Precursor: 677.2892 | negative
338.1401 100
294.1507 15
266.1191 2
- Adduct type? [2M-H]-
- Neutral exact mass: 339.1471
- Formula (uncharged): C20H21NO4
- Formula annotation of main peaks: 338.1401 C20H20NO4-, 294.1507 C19H20NO2-
- What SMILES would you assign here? COc1cccc(-c2ccc(CNC(=O)C3CC(C(=O)O)C3)cc2)c1
- Which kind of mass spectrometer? Bruker timsTOF Pro 2
- CE: stepped 20/40/60 eV
- CCS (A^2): 252.7
